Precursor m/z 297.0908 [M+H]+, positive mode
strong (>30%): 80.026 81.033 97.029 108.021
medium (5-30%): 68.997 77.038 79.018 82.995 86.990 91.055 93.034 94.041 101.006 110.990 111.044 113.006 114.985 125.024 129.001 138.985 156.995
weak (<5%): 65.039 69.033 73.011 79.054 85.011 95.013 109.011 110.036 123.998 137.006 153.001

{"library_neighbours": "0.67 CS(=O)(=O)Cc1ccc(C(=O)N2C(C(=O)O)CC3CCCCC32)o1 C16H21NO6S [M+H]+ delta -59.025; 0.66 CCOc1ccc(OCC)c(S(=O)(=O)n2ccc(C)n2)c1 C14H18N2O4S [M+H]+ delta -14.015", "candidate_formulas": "C13H16N2O4S (+1.5 ppm), C13H14ClFN4O (-1.7 ppm), C13H16F4OS (-7.7 ppm); 50 CHNOPSFCl formulas within 10 ppm", "formula": "C13H16N2O4S", "smiles": "CCOc1ccc(S(=O)(=O)n2ccnc2)c(OCC)c1", "instrument": "Bruker timsTOF Pro 2", "collision_energy": "60 eV", "ccs": "166.1"}
